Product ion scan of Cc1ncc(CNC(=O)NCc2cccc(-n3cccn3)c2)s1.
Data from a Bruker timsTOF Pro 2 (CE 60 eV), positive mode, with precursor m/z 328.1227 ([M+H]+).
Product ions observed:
over 30%	157.0762 [C10H9N2+]; 112.0218 [C5H6NS+]; 100.0219 [C4H6NS+]; 70.9955
5 to 30%	200.0818 [C11H10N3O+]; 156.0683 [C10H8N2+]; 155.0276 [C6H7N2OS+]; 130.0653; 128.0577; 117.0577 [C8H7N+]; 103.0546; 89.0391 [C7H5+]
CCS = 167.3
